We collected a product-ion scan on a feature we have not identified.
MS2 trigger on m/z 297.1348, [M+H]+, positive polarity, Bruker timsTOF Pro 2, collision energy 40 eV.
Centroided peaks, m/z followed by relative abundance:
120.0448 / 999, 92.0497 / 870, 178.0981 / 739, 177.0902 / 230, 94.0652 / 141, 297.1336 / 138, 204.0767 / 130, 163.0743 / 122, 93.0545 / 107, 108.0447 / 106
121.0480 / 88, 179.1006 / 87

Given [M+H]+, one obtains M = 297.1348 - 1.0073 = 296.1275 Da.
formula_candidates=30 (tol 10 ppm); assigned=C16H16N4O2; error=+0.7 ppm; rdbe=11
Explaining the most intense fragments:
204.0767 C10H10N3O2+, loss of C6H7N
178.0981 C9H12N3O+, loss of C7H5NO
120.0448 C7H6NO+, loss of C9H11N3O
108.0447 C6H6NO+, loss of C10H11N3O
94.0652 C6H8N+, loss of C10H9N3O2
92.0497 C6H6N+, loss of C10H11N3O2
Product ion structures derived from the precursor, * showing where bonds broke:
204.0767 *C(=O)Nc1ccc2oc(N(C)C)nc2c1
178.0981 *Nc1ccc2oc(N(C)C)nc2c1
120.0448 *C(=O)c1cccnc1C
108.0447 *C(=O)c1cccnc1*
So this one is N-[2-(dimethylamino)-1,3-benzoxazol-5-yl]-2-methylpyridine-3-carboxamide, C16H16N4O2, with SMILES Cc1ncccc1C(=O)Nc1ccc2oc(N(C)C)nc2c1.
